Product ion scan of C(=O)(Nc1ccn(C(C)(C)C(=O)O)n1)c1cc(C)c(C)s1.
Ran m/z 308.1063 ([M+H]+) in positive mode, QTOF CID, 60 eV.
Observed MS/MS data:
67.0546 : 18, 68.9798 : 3, 77.0388 : 16, 78.0470 : 2, 79.0545 : 14, 82.0403 : 14, 85.0109 : 4, 97.0111 : 5, 98.0176 : 5, 110.0355 : 36, 111.0276 : 10, 113.0427 : 24, 123.0269 : 4, 139.0221 : 100, 141.0191 : 4, 204.0603 : 10
Ion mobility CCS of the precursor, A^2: 174.7
